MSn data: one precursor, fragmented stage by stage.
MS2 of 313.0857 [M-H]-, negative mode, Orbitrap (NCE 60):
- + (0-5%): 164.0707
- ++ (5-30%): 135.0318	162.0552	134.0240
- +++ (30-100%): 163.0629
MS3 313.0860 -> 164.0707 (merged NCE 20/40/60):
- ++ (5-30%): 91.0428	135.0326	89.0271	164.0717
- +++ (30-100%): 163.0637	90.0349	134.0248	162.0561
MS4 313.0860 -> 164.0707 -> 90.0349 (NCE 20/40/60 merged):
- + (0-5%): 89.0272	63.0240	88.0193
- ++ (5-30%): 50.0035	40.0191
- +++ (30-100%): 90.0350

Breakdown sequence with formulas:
C13H17N2O5S- -(C4H7NO3S)-> C9H10NO2- -(C3H6O2)-> C6H4N-
Formula: C13H18N2O5S
Smiles: CCOC(=O)c1ccc(NS(=O)(=O)N2CCOCC2)cc1
